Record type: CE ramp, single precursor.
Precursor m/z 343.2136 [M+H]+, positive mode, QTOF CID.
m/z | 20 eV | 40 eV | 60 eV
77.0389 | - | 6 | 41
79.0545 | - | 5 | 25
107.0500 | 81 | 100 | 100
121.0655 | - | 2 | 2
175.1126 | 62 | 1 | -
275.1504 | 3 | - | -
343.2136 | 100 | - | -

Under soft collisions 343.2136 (C19H27N4O2+) leads; under hard collisions 107.0500 (C7H7O+) leads.
FORMULA: C19H26N4O2
SMILES: OC1(Cn2ccnn2)CCN(Cc2ccccc2OC2CCCC2)C1
